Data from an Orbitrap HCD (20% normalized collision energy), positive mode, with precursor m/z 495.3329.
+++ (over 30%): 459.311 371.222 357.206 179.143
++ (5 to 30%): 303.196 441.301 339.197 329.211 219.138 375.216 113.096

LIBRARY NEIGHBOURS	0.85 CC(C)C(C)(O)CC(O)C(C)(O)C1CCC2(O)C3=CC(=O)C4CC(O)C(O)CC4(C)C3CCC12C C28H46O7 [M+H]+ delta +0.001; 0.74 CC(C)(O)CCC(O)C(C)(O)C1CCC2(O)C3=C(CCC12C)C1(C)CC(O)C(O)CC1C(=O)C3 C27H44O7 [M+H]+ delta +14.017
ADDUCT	[M+H]+
NEUTRAL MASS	494.3244
FORMULA	C28H46O7
FRAGMENTS	459.311 C28H43O5+, 371.222 C23H31O4+, 357.206 C22H29O4+
RDBE	6
